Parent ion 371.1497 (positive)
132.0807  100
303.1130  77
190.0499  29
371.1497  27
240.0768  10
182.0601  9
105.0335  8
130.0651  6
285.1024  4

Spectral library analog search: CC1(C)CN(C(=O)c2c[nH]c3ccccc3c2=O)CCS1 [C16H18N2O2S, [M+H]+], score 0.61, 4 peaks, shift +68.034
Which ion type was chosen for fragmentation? [M+H]+
Formula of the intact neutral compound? C22H18N4O2
Annotate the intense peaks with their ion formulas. 303.1130 C19H15N2O2+; 132.0807 C9H10N+; 130.0651 C9H8N+
SMILES: O=C(c1coc(-c2ccccc2)n1)N1CC(n2cccn2)Cc2ccccc21
Instrument: Orbitrap ID-X
Which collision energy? 20% (normalized)
